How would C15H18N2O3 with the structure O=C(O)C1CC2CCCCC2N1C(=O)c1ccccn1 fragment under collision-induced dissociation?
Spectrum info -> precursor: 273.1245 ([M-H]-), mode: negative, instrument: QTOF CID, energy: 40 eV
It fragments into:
# m/z (Th)	Relative	label
199.123	1.00	C13H15N2-
78.034	0.67	C5H4N-
201.140	0.49	C13H17N2-
108.044	0.24	C6H6NO-
122.097	0.20	C8H12N-
145.043	0.11
209.108	0.11	C14H13N2-
120.079	0.10
120.045	0.08	C7H6NO-
227.117	0.05	C14H15N2O-
211.088	0.05	C13H11N2O-
134.060	0.05	C8H8NO-
133.039	0.04	C7H5N2O-
229.134	0.04	C14H17N2O-
197.108	0.04	C13H13N2-
145.079	0.03	C9H9N2-
CCS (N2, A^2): 176.7
